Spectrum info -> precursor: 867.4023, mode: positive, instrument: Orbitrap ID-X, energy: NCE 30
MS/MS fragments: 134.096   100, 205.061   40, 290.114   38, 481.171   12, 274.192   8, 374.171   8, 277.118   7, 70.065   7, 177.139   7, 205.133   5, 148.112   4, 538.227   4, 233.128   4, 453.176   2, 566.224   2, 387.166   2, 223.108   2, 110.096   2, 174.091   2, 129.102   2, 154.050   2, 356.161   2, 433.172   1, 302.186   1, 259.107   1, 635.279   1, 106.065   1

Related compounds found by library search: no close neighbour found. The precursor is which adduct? [M+H]+. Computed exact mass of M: 866.3963. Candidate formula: C45H54N8O10. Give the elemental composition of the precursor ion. C45H55N8O10+. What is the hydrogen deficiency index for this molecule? 23. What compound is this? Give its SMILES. CCC1NC(=O)C(NC(=O)c2ncccc2O)C(C)OC(=O)C(c2ccccc2)NC(=O)C2CC(=O)CCN2C(=O)C(Cc2ccc(N(C)C)cc2)N(C)C(=O)C2CCCN2C1=O. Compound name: Pristinamycin IA.
